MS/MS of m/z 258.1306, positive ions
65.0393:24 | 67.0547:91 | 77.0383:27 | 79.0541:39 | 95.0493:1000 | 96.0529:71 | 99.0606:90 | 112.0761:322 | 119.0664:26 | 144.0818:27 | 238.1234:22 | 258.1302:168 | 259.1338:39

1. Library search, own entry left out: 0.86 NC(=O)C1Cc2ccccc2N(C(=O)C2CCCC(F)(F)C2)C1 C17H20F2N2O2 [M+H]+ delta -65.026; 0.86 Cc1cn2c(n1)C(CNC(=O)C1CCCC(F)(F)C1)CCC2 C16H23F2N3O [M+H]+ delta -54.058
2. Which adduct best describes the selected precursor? [M+H-H2O]+
3. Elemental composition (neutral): C13H19F2NO3
4. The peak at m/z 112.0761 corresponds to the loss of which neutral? C7H8F2O
5. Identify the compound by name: rac-(1R,2S)-2-(4,4-difluorocyclohexaneamido)cyclopentane-1-carboxylic acid
6. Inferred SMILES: O=C(NC1CCCC1C(=O)O)C1CCC(F)(F)CC1
7. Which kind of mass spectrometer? Bruker timsTOF Pro 2
8. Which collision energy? stepped 20/40/60 eV
9. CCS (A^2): 157.3
